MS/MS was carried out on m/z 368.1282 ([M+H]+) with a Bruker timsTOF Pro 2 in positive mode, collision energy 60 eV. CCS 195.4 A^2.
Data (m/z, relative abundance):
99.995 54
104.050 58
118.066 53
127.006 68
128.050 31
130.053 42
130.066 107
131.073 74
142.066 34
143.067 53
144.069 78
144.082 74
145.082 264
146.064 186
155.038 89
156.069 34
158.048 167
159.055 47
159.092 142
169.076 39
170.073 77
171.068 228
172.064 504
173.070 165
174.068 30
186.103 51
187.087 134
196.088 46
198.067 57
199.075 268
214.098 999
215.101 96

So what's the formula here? C19H18ClN5O. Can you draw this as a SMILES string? O=C(Nc1cc(-c2ccnn2C)ccc1C)c1nc(C2CC2)ncc1Cl.
